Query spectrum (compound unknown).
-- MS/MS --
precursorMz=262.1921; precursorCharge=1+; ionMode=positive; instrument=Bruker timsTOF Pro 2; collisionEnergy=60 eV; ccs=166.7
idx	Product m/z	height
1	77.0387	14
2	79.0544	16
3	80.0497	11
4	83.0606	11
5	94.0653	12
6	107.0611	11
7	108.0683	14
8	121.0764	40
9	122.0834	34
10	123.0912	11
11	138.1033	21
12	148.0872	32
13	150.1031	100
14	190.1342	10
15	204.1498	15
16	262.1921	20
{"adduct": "[M+H]+", "neutral_mass": "261.1841", "precursor_ion": "C15H24N3O+", "formula": "C15H23N3O", "groups": "aniline nitrogen; pyrrolidine; pyrimidine", "smiles": "CCc1nc(C)cc(N2CCC3(CCOCC3)C2)n1"}
